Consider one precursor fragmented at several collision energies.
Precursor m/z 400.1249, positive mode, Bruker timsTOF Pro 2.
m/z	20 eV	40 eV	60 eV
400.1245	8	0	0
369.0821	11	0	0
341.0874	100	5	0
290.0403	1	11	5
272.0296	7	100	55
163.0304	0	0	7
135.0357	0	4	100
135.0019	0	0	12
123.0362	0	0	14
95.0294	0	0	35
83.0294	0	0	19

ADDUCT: [M+H]+
FRAGMENTS: 369.0821 C18H14FN4O2S+, 341.0874 C17H14FN4OS+, 272.0296 C13H7FN3OS+, 95.0294 C6H4F+
FORMULA: C19H18FN5O2S
SMILES: CNC(=O)C1CCCN1C(=O)c1nc(-c2cccs2)n(-c2ccc(F)cc2)n1
NAME: (2S)-1-[1-(4-fluorophenyl)-5-(thiophen-2-yl)-1H-1,2,4-triazole-3-carbonyl]-N-methylpyrrolidine-2-carboxamide
